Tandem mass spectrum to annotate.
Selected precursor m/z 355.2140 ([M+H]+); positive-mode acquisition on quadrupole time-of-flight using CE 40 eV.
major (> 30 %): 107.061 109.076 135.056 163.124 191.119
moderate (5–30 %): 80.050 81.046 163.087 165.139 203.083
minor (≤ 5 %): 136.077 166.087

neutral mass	354.2056
precursor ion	C20H27N4O2+
fragments	191.119 C11H15N2O+; 163.124 C10H15N2+; 135.056 C7H7N2O+; 109.076 C6H9N2+; 107.061 C6H7N2+
formula	C20H26N4O2
rdbe	10
groups	amide, aniline nitrogen, benzene ring, pyrazole
smiles	CC(C)Cn1ncc(C(=O)Nc2ccc3c(c2)N(C)CCO3)c1C1CC1
